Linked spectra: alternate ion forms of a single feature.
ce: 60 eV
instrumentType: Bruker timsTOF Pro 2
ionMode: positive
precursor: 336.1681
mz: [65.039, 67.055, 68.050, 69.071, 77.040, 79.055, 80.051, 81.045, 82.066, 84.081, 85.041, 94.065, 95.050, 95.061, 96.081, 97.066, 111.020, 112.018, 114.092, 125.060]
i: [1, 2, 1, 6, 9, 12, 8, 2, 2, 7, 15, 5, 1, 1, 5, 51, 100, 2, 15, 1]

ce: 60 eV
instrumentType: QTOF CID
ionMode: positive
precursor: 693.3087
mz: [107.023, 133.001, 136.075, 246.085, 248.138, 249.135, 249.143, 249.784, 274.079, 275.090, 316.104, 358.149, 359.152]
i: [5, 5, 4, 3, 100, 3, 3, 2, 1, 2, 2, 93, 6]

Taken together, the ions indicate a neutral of 335.1608 from 336.1681 as [M+H]+, 335.1597 from 693.3087 as [2M+Na]+.
{"formula": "C15H21N5O4", "fragments": "from the [M+H]+ precursor, 114.092 C6H12NO+; 111.020 C4H3N2O2+; 97.066 C6H9O+; 85.041 C3H5N2O+; 79.055 C6H7+", "smiles": "CC(C)c1noc(C(NC(=O)Nc2ccon2)C2CCOCC2)n1"}
